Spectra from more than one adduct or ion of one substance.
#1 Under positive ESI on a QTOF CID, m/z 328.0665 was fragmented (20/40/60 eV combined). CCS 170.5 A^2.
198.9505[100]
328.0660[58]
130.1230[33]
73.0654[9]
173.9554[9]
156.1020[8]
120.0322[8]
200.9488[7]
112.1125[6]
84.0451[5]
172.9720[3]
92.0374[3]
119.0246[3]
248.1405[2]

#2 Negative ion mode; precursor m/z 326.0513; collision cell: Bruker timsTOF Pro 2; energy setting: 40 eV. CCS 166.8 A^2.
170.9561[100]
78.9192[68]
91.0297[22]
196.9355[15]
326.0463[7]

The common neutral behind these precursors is 327.0592 from 328.0665 as [M+H]+, 327.0586 from 326.0513 as [M-H]-.
Neutral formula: C13H18BrN3O2. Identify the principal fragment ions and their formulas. from the [M-H]- precursor, 196.9355 C6H2BrN2O-; 170.9561 C5H4BrN2-; 91.0297 C5H3N2-; 78.9192 Br-. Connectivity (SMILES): CC1CN(C(=O)Nc2ccncc2Br)CC(C)(C)O1. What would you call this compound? N-(3-bromopyridin-4-yl)-2,2,6-trimethylmorpholine-4-carboxamide.
